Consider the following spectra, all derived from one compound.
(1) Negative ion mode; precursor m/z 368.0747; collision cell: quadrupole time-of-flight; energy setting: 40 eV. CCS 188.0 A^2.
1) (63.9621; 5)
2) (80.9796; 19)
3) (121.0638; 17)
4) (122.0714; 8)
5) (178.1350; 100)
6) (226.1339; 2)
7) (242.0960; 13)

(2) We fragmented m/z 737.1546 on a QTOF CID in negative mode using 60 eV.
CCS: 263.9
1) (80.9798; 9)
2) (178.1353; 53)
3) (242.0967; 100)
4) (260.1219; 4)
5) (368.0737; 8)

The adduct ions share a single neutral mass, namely 369.0820 from 368.0747 as [M-H]-; 369.0809 from 737.1546 as [2M-H]-.
Candidate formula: C15H19N3O4S2
Major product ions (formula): from the [M-H]- precursor, 242.0960 C10H16N3O2S-, 178.1350 C10H16N3-, 122.0714 C6H8N3-, 80.9796 C4HS-, 63.9621 O2S-
What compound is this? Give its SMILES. CC(C)Cn1ncc(NS(=O)(=O)c2cc(C(=O)O)cs2)c1C1CC1
